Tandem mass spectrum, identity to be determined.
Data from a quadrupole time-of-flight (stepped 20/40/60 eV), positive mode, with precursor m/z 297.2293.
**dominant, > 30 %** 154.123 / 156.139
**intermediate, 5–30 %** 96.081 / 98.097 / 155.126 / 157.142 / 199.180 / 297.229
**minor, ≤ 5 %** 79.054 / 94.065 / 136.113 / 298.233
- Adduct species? [M+H]+
- Identify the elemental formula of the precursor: C15H29N4O2+
- Label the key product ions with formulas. 199.180 C11H23N2O+; 156.139 C9H18NO+; 154.123 C9H16NO+; 98.097 C6H12N+; 96.081 C6H10N+
- Which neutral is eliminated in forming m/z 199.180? C4H6N2O
- Proposed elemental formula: C15H28N4O2
- Total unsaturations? 4
- Compound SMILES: CCc1nnc(CN(C)CC2CCN(CC(C)O)CC2)o1
